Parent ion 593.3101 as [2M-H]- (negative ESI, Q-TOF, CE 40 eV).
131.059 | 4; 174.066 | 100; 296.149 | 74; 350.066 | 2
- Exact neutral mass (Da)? 297.1590
- Which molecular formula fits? C16H19N5O
- Interpreted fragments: 296.149 C16H18N5O-; 174.066 C9H8N3O-
- DBE: 10
- Functional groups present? amide, aniline nitrogen, nitrile, benzene ring, imidazole
- Annotated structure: CC(C)C(NC(=O)CNc1ccc(C#N)cc1)c1ncc[nH]1
- Name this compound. 2-[(4-cyanophenyl)amino]-N-[(1S)-1-(1H-imidazol-2-yl)-2-methylpropyl]acetamide
